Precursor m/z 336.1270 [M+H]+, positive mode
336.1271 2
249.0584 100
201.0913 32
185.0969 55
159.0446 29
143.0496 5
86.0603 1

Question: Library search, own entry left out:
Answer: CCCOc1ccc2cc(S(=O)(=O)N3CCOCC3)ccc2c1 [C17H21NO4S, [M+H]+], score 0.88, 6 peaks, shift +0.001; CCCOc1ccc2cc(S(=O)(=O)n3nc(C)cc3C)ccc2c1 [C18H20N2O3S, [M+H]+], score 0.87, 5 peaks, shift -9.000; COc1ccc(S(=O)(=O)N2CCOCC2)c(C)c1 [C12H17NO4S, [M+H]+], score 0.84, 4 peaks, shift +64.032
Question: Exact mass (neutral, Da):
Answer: 335.1191
Question: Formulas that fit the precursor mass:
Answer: C17H19ClFN3O (-1.0 ppm), C17H21NO4S (+1.8 ppm), C11H21ClF3N3O3 (-7.8 ppm); 61 CHNOPSFCl formulas within 10 ppm
Question: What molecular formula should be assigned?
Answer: C17H21NO4S
Question: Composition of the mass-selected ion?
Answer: C17H22NO4S+
Question: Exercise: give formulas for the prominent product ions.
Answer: 249.0584 C13H13O3S+; 185.0969 C13H13O+; 143.0496 C10H7O+
Question: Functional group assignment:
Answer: sulfonamide; benzene ring; morpholine
Question: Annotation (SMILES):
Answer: CCCOc1ccc(S(=O)(=O)N2CCOCC2)c2ccccc12
Question: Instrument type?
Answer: Bruker timsTOF Pro 2
Question: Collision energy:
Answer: 20 eV
Question: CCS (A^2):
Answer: 174.9
